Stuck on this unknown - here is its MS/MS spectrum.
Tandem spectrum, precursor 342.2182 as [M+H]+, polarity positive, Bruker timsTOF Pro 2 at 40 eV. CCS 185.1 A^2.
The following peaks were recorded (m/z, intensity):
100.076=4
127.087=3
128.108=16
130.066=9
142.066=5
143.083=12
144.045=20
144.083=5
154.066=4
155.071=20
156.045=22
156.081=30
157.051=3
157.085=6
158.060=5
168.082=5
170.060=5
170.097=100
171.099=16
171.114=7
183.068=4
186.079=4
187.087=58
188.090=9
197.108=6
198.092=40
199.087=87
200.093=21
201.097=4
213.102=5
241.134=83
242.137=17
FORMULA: C20H27N3O2
GROUPS: amide; tertiary amine; benzene ring; indole
SMILES: N1(CCNC(=O)c2cc3ccccc3n2CC2CC2)CCCOCC1
NAME: 1-(cyclopropylmethyl)-N-[2-(1,4-oxazepan-4-yl)ethyl]-1H-indole-2-carboxamide
